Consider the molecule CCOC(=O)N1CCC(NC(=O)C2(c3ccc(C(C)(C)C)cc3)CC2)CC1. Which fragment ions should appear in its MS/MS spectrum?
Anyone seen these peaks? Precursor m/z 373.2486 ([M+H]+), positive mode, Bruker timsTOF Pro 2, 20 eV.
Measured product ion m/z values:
+++ above 30% of base peak: m/z 173.1330 [C13H17+], 373.2496 [C22H33N2O3+], 201.1280 [C14H17O+], 327.2074 [C20H27N2O2+]
++ 5-30%: m/z 117.0702 [C9H9+], 156.1025 [C8H14NO2+]
+ below 5%: m/z 131.0855 [C10H11+]
Ion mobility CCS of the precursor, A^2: 202.2
